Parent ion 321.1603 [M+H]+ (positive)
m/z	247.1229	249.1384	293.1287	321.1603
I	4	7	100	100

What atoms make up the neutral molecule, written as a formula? C20H20N2O2
Q: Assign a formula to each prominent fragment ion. 293.1287 C18H17N2O2+, 249.1384 C17H17N2+, 247.1229 C17H15N2+
What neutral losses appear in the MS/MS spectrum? C2H4 (ethylene) to 293.1287
Write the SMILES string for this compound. CCOC(=O)c1cccc(Nc2cc(C)nc3ccc(C)cc23)c1
MS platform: Orbitrap ID-X
Energy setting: stepped or merged NCE 20/45/60
